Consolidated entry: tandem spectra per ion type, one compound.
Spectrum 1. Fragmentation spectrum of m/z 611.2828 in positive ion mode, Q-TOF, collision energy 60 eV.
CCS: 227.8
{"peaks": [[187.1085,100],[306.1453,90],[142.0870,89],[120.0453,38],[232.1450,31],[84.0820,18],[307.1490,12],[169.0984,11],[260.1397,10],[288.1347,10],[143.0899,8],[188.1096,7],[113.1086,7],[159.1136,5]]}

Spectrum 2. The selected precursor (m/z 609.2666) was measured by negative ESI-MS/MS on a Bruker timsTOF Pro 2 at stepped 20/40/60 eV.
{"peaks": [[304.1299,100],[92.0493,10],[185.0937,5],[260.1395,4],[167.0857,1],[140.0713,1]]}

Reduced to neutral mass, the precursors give 305.1378 from 611.2828 as [2M+H]+; 305.1369 from 609.2666 as [2M-H]-.
Q: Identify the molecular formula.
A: C15H19N3O4
Q: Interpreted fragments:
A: from the [2M-H]- precursor, 304.1299 C15H18N3O4-, 260.1395 C14H18N3O2-, 185.0937 C8H13N2O3-, 92.0493 C6H6N-
Q: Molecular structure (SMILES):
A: c1ncccc1CC(=O)NC1CCCCN(CC(=O)O)C1=O
Q: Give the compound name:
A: 2-{2-oxo-3-[2-(pyridin-3-yl)acetamido]azepan-1-yl}acetic acid
